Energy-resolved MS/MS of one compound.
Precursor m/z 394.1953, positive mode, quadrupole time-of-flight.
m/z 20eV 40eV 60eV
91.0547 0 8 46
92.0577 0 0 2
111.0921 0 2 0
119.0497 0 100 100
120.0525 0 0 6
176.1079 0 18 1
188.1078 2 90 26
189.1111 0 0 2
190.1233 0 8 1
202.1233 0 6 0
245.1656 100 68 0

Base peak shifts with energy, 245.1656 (C15H21N2O+) first, then 119.0497 (C8H7O+) at the top of the ramp.
ADDUCT: [M+H]+
FORMULA: C23H27N3OS
SMILES: Cc1cccc(C(=O)N2CCCN(C(C)Cc3nc4ccccc4s3)CC2)c1
NAME: 2-{2-[4-(3-methylbenzoyl)-1,4-diazepan-1-yl]propyl}-1,3-benzothiazole
